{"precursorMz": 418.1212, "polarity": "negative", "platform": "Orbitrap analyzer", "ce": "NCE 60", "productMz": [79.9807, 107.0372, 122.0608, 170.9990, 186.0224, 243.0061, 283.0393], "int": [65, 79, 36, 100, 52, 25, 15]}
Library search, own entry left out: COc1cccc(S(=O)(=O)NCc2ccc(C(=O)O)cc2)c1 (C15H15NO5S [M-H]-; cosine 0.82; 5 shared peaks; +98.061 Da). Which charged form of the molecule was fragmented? [M+Cl]-. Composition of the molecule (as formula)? C17H25N3O5S. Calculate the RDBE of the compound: 7. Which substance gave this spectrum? Veralipride. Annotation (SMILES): C=CCN1CCCC1CNC(=O)c1cc(S(N)(=O)=O)cc(OC)c1OC.
